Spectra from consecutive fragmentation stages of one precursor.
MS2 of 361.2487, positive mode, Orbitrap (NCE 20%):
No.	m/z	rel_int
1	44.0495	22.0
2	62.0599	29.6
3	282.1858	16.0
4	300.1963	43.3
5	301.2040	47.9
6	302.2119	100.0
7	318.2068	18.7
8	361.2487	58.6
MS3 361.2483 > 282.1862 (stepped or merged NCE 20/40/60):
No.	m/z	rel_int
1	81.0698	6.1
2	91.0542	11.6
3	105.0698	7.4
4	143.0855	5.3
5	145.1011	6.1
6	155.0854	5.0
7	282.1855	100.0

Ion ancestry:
C21H33N2O3+ -(C2H9NO2)-> C19H24NO+
adduct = [M+H]+
formula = C21H32N2O3
class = Lipids and lipid-like molecules > Steroids and steroid derivatives > Androstane steroids
smiles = CC12CCC3C(CC(=O)C4CC(=NOCCN)CCC43C)C1CCC2=O
name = Istaroxime
